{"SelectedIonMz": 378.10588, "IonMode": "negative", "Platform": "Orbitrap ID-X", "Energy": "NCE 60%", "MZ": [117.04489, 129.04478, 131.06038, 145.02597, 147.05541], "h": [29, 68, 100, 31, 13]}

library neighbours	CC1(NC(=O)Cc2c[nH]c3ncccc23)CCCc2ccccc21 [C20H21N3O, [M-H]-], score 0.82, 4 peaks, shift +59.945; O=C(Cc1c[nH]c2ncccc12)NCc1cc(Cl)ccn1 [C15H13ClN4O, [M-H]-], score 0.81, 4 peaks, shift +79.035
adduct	[M+HCOO]-
formula	C17H14F3N3O
precursor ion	C18H15F3N3O3-
fragments	145.02597 C7H4F3-; 131.06038 C8H7N2-; 129.04478 C8H5N2-; 117.04489 C7H5N2-
rdbe	11
smiles	O=C(Cc1c[nH]c2ncccc12)NCc1ccc(C(F)(F)F)cc1
name	2-{1H-PYRROLO[2,3-B]PYRIDIN-3-YL}-N-{[4-(TRIFLUOROMETHYL)PHENYL]METHYL}ACETAMIDE
